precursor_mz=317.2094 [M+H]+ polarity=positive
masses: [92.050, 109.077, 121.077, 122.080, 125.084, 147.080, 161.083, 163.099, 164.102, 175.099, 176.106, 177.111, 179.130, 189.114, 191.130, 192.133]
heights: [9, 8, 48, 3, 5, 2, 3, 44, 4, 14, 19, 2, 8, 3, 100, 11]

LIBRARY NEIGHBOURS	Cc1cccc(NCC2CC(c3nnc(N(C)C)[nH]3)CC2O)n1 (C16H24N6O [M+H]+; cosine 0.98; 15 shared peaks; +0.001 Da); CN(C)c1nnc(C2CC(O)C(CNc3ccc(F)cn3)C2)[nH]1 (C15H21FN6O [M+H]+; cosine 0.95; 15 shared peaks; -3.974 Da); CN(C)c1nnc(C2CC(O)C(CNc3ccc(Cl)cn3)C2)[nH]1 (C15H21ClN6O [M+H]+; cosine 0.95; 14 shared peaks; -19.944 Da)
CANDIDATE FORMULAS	C16H24N6O (+3.0 ppm), C18H30F2S (-4.8 ppm), C20H28O3 (-5.4 ppm); 17 CHNOPSFCl formulas within 10 ppm
FORMULA	C16H24N6O
SMILES	Cc1ccnc(NCC2CC(c3nnc(N(C)C)[nH]3)CC2O)c1
NAME	(1R,2R,4S)-4-[5-(dimethylamino)-4H-1,2,4-triazol-3-yl]-2-{[(4-methylpyridin-2-yl)amino]methyl}cyclopentan-1-ol
INSTRUMENT	Bruker timsTOF Pro 2
COLLISION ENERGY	40 eV
CCS	181.5
